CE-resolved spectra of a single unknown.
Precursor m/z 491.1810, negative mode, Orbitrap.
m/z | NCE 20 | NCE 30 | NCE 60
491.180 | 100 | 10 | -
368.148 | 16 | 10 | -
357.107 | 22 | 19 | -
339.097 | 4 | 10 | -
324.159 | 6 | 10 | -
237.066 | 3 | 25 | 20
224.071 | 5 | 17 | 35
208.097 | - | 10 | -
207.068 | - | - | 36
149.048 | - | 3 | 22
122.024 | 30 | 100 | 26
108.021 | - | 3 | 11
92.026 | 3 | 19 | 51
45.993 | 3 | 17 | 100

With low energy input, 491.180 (C27H27N2O7-) is the prominent product ion; with high energy input, 45.993 (NO2-) is.
1. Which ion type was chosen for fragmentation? [M-H]-
2. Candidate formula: C27H28N2O7
3. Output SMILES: COCCOC(=O)C1=C(C)NC(C)=C(C(=O)OCC=Cc2ccccc2)C1c1cccc([N+](=O)[O-])c1
4. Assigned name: cilnidipine
